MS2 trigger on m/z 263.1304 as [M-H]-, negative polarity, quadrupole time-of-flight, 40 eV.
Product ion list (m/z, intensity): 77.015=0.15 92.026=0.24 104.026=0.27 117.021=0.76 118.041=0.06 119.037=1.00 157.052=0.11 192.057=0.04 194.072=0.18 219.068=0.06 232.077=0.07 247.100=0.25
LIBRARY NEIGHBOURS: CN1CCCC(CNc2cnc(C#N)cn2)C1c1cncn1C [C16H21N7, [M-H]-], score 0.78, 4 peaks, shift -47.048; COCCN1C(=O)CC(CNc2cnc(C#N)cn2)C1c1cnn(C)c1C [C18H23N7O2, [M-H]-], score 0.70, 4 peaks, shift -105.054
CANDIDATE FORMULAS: C16H16N4 (+0.7 ppm), C8H17F5N4 (+1.3 ppm), C13H25FS2 (-1.9 ppm), C8H20N6O2S (+3.1 ppm), C12H24O4S (-7.0 ppm); 14 CHNOPSFCl formulas within 10 ppm
FORMULA: C16H16N4
FRAGMENTS: 119.037 C5H3N4-; 117.021 C5HN4-; 104.026 C5H2N3-
SMILES: CC1(C)C(Nc2cnc(C#N)cn2)C1c1ccccc1
NAME: rac-5-{[(1R,3S)-2,2-dimethyl-3-phenylcyclopropyl]amino}pyrazine-2-carbonitrile
